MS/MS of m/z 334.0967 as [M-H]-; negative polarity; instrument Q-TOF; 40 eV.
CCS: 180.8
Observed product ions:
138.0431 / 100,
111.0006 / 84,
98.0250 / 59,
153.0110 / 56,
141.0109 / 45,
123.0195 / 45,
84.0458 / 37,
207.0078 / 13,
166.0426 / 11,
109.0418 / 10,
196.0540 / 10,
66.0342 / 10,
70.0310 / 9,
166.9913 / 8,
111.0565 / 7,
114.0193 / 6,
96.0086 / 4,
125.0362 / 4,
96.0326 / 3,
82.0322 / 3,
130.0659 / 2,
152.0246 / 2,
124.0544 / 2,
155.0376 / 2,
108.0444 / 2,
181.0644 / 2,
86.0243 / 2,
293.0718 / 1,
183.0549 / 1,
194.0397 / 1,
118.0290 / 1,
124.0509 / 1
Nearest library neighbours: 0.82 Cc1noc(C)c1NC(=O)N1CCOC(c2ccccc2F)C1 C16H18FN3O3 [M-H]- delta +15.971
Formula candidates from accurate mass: C16H18ClN3O3 (+0.9 ppm), C10H19F2NO9 (+3.5 ppm), C17H21NO2S2 (+7.8 ppm); 71 CHNOPSFCl formulas within 10 ppm
Deduce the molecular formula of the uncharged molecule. C16H18ClN3O3
Top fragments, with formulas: 153.0110 C8H6ClO-, 141.0109 C7H6ClO-, 123.0195 C5H3N2O2-, 111.0006 C6H4Cl-, 98.0250 C4H4NO2-
Substructures: urea, benzene ring, morpholine, aryl chloride
Best-matching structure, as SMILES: Cc1noc(C)c1NC(=O)N1CCOC(c2ccccc2Cl)C1
